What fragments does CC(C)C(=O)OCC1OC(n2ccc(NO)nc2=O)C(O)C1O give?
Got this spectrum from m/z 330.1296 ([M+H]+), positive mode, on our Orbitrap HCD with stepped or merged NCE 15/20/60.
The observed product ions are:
82.0398 17 C3H4N3+
110.0348 6 C4H4N3O+
111.0426 7 C4H5N3O+
115.0389 2 C5H7O3+
128.0453 100 C4H6N3O2+
203.0917 3 C9H15O5+
